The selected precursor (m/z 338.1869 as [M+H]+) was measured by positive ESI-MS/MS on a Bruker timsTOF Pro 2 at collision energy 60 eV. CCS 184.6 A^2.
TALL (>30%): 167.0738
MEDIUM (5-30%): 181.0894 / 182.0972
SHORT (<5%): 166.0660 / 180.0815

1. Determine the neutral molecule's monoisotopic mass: 337.1790
2. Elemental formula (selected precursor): C20H24N3O2+
3. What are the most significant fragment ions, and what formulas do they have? 182.0972 C13H12N+, 181.0894 C13H11N+, 180.0815 C13H10N+, 167.0738 C12H9N+, 166.0660 C12H8N+
4. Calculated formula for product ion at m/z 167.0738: C12H9N+
5. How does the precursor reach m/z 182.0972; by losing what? C7H12N2O2
6. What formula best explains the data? C20H23N3O2
7. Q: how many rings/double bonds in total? 11
8. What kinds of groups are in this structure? amide; lactam; benzene ring; pyridine
9. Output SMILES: N(C(=O)C1CCCCC(=O)N1)C(c1ccc(C)cc1)c1ccccn1
